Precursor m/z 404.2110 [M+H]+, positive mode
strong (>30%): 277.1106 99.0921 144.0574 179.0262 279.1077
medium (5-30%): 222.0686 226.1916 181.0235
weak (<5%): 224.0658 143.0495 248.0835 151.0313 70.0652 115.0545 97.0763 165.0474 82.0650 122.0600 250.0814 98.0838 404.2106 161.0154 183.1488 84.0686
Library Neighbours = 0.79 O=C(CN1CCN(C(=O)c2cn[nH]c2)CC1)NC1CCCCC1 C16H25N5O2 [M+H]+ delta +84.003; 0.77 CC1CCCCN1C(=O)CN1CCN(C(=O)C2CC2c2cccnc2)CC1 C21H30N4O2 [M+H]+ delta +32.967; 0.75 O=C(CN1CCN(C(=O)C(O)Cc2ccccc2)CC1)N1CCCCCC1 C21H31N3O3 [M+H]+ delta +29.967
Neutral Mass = 403.2027
Formula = C22H30ClN3O2
Fragments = 277.1106 C15H18ClN2O+, 179.0262 C10H8ClO+, 99.0921 C5H11N2+
Smiles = O=C(CN1CCN(C(=O)C2CC2c2cccc(Cl)c2)CC1)N1CCCCCC1
Name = 1-(azepan-1-yl)-2-{4-[2-(3-chlorophenyl)cyclopropanecarbonyl]piperazin-1-yl}ethan-1-one
Instrument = Bruker timsTOF Pro 2
Collision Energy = 40 eV
Ccs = 209.0
